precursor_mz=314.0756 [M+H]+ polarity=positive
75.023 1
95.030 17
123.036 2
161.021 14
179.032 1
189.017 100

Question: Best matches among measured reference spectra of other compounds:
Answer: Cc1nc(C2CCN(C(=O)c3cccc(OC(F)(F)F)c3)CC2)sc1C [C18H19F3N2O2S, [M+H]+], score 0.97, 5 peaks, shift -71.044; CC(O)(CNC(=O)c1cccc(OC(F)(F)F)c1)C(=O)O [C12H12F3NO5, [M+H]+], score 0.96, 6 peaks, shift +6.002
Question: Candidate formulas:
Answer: C9H16ClN3O7 (+2.1 ppm), C13H10F3N3O3 (+2.9 ppm), C11H15N5O2S2 (+5.1 ppm), C10H11N5O7 (+7.9 ppm); 62 CHNOPSFCl formulas within 10 ppm
Question: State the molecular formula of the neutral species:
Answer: C13H10F3N3O3
Question: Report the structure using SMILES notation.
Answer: Cc1cc(NC(=O)c2ccc(OC(F)(F)F)cc2)nc(=O)[nH]1
Question: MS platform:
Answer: Bruker timsTOF Pro 2
Question: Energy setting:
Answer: 40 eV
Question: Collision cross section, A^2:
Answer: 170.4
